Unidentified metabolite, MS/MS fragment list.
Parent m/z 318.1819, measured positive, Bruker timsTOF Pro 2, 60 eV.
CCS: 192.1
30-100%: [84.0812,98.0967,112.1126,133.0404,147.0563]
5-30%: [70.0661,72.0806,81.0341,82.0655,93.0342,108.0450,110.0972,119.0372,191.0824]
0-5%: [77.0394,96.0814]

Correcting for [M+H]+, the parent compound comes out at 318.1819 - 1.0073 = 317.1746 Da.
Formula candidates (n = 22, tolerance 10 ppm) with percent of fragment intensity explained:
C10H23N9OS 0.0 ppm, 67%
C17H23N3O3 +2.2 ppm, 100%
C13H27F3NO2P +4.6 ppm, 79%
C12H24ClN7O +4.8 ppm, 67%
C11H24N7O2P +5.4 ppm, 66%
Best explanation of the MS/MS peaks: C17H23N3O3 (+2.2 ppm, RDBE 8).
Top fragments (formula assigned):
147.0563 C8H7N2O+, loss of C9H17NO2
133.0404 C7H5N2O+, loss of C10H19NO2
119.0372 C7H5NO+, loss of C10H19N2O2
112.1126 C7H14N+, loss of C10H10N2O3
98.0967 C6H12N+, loss of C11H12N2O3
93.0342 C6H5O+, loss of C11H19N3O2
84.0812 C5H10N+, loss of C12H14N2O3; tetrahydropyridinium (piperidine type)
Substructures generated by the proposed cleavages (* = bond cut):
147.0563 *c1ccc(-c2noc(*)n2)cc1
112.1126 *C1CCCN(CC)C1
93.0342 *Oc1ccc(*)cc1
Verdict: CCN1CCCC(c2nc(-c3ccc(OCCO)cc3)no2)C1 (formula C17H23N3O3).
